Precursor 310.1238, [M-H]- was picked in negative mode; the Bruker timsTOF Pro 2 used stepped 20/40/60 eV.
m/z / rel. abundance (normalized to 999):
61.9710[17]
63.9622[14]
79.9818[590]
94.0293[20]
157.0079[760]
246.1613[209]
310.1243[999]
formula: C14H21N3O3S
smiles: O=C(NCC1C(C)(C)C1(C)C)c1ccnc(S(N)(=O)=O)c1
